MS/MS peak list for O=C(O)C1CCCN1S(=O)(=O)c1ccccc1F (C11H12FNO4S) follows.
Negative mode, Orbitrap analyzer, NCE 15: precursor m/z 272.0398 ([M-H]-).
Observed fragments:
<mass>95.030 112.040 156.996 158.991 272.039</mass>
<abundance>0.06 0.29 1.00 0.83 0.27</abundance>
<label>"C6H4F-" "C5H6NO2-" "" "" "C11H11FNO4S-"</label>
